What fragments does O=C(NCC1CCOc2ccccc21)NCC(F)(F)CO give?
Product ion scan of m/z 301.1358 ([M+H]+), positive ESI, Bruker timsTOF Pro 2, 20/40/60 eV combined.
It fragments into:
147.081	999
112.057	875
91.055	556
107.049	286
94.047	242
119.086	167
132.057	150
190.087	133
301.137	80
164.108	58
131.050	57
77.039	48
128.063	45
129.070	36
117.071	36
127.055	30
